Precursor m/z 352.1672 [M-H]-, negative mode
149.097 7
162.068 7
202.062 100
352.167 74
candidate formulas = C20H23N3O3 (+1.5 ppm), C17H24FN3O4 (-1.7 ppm), C10H27N9OS2 (-10.0 ppm); 48 CHNOPSFCl formulas within 10 ppm
formula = C20H23N3O3
fragments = 202.062 C10H8N3O2-; 162.068 C8H8N3O-; 149.097 C10H13O-
smiles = CCC(C)c1ccccc1OCC(=O)N1CC(=O)Nc2c(C)ccnc21
name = 4-{2-[2-(butan-2-yl)phenoxy]acetyl}-8-methyl-1H,2H,3H,4H-pyrido[2,3-b]pyrazin-2-one
instrument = Bruker timsTOF Pro 2
collision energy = 20 eV
ccs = 189.7
